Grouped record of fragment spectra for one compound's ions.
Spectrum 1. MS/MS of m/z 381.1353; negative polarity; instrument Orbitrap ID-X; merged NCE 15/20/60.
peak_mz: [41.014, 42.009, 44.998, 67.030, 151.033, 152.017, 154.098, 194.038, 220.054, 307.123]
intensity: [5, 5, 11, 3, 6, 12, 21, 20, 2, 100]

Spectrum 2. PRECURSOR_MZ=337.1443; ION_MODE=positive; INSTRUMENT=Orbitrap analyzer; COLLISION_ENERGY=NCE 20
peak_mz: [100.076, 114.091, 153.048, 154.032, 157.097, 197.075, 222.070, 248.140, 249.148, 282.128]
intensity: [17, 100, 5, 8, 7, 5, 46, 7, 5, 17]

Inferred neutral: 336.1371 from 381.1353 as [M+HCOO]-, 336.1370 from 337.1443 as [M+H]+
FORMULA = C14H20N6O2S
SMILES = n1ncn(-c2sc(C)c(C)c2C(=O)NCCN2CCOCC2)n1
